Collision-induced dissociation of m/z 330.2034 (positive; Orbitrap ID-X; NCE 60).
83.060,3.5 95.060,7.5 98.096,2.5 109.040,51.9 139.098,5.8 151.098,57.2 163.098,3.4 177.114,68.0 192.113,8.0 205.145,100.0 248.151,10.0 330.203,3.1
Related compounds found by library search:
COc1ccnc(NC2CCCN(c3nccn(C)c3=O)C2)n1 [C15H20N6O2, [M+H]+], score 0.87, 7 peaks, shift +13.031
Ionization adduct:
[M+H]+
Exact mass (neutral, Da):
329.1964
Give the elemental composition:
C16H23N7O
Which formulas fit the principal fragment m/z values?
248.151 C12H18N5O+, 205.145 C11H17N4+, 177.114 C9H13N4+, 151.098 C7H11N4+, 109.040 C5H5N2O+
Molecule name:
N-{1-[6-(DIMETHYLAMINO)PYRIMIDIN-4-YL]PIPERIDIN-3-YL}-1-METHYL-1H-PYRAZOLE-5-CARBOXAMIDE
Any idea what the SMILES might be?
CN(C)c1cc(N2CCCC(NC(=O)c3ccnn3C)C2)ncn1
